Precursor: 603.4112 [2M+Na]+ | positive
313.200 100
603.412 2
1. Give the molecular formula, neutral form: C16H26N4O
2. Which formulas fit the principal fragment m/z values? 313.200 C16H26N4NaO+
3. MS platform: Bruker timsTOF Pro 2
4. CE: stepped 20/40/60 eV
5. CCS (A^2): 244.1
